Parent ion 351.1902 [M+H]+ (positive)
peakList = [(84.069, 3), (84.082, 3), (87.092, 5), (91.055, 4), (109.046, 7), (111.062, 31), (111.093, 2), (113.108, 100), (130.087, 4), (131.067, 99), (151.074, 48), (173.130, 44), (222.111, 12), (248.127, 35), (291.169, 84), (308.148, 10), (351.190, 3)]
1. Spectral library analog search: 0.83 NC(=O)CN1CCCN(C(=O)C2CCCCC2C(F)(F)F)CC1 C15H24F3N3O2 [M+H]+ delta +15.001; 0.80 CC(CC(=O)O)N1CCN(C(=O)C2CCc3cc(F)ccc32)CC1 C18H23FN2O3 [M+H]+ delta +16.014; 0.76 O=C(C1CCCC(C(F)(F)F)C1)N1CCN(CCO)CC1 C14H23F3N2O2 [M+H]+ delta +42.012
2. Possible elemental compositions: C16H25F3N2O3 (+3.4 ppm), C11H23F5N6O (-6.9 ppm), C16H31ClN2O2S (+9.8 ppm); 44 CHNOPSFCl formulas within 10 ppm
3. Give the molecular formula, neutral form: C16H25F3N2O3
4. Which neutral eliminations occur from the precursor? C2H4O2 (acetic acid) to 291.169
5. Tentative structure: FC(F)(F)C1CCCC(C(=O)N2CCN(C(C)CC(=O)O)CC2)C1
6. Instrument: Bruker timsTOF Pro 2
7. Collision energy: 40 eV
8. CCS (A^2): 184.7
